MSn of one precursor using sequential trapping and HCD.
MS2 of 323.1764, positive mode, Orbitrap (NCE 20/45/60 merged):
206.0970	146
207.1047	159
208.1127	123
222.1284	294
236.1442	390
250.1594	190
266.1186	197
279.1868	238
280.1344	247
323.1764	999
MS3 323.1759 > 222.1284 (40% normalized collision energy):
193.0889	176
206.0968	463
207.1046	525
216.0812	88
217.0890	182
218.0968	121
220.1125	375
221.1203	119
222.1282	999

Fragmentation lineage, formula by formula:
C20H23N2O2+ -(C4H7NO2)-> C16H16N+
Question: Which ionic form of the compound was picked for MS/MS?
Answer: [M+H]+
Question: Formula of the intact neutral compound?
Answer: C20H22N2O2
Question: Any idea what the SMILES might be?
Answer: CCC12C=C(C(=O)O)n3c4c(c5ccccc53)CCN(CCC1)C42
Question: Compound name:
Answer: Apovincaminic acid
